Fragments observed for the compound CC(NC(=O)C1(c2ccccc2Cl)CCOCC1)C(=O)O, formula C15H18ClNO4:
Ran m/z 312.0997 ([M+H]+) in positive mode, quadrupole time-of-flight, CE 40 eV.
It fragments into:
mz,intensity,formula
125.0157,100,C7H6Cl+
151.0315,37,C9H8Cl+
139.0315,34,C8H8Cl+
142.0781,27,C11H10+
165.0472,24,C10H10Cl+
130.0779,19,C10H10+
177.0470,18,C11H10Cl+
195.0581,12,C11H12ClO+
141.0705,11,C11H9+
115.0546,8,C9H7+
116.0626,7,C9H8+
103.0546,7,C8H7+
129.0704,6,C10H9+
138.9957,5,
